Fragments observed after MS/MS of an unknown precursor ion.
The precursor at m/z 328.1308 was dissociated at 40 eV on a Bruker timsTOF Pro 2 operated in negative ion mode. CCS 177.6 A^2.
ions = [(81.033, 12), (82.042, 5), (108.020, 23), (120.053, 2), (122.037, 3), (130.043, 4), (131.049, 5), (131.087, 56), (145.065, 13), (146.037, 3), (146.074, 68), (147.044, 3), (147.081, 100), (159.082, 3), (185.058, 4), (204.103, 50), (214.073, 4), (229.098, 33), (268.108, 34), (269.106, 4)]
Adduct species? [M-H]-
Neutral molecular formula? C17H19N3O4
Structure, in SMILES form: COc1cc(C2(C(=O)Nc3ccn(CC(=O)O)n3)CC2)ccc1C
